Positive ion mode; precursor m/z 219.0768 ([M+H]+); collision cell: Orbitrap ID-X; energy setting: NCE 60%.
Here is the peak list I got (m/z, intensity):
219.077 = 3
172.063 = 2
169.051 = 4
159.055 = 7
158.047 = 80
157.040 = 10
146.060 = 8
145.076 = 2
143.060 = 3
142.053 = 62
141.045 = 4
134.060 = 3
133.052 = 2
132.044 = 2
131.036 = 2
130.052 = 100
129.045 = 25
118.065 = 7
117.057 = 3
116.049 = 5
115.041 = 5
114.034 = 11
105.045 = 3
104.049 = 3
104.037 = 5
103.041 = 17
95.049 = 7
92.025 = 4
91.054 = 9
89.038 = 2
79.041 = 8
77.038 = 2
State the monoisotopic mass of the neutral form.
218.0691
Precursor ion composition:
C11H11N2O3+
Fragmentation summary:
158.047 C9H6N2O+; 142.053 C9H6N2+; 130.052 C8H6N2+
Can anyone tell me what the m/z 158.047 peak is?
C9H6N2O+
Precursor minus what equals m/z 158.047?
C2H5O2
Diagnostic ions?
77.038 = phenyl
Molecular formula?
C11H10N2O3
What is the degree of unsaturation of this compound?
8
What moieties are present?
carboxylic acid; methoxy; benzene ring; pyrazole
Which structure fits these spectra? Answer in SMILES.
COc1ccc(-n2ccc(C(=O)O)n2)cc1
What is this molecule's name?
1-(4-methoxyphenyl)-1H-pyrazole-3-carboxylic acid
